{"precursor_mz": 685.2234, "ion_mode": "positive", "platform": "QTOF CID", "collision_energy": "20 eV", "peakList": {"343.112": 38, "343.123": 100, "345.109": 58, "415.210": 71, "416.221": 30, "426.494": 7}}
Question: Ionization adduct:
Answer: [2M+H]+
Question: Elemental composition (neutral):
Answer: C15H22N2O3S2
Question: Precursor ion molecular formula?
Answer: C30H45N4O6S4+
